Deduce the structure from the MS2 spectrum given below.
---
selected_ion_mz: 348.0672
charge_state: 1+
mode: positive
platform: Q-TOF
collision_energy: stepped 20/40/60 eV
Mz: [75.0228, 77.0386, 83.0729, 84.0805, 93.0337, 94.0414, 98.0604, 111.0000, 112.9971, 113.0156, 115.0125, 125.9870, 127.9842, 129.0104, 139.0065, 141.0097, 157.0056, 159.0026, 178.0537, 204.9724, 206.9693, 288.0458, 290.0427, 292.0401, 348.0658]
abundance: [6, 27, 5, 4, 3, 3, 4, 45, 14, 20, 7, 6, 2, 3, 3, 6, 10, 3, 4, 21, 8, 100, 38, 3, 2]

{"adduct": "[M+H]+", "formula": "C14H18ClNO5S", "smiles": "COC(=O)C1CCCCN1S(=O)(=O)c1cc(Cl)ccc1OC"}
